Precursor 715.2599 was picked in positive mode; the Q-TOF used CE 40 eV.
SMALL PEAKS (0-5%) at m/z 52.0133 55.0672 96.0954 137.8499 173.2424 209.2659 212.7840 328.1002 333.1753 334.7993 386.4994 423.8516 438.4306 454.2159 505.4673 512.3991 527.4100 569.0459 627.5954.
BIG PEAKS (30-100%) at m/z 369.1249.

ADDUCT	[2M+Na]+
FORMULA	C18H22N2O3S
FRAGMENTS	328.1002 C18H18NO3S+
SMILES	CC(NC(=O)N1CCC(S(C)(=O)=O)C1)c1ccc2ccccc2c1
NAME	3-methanesulfonyl-N-[1-(naphthalen-2-yl)ethyl]pyrrolidine-1-carboxamide
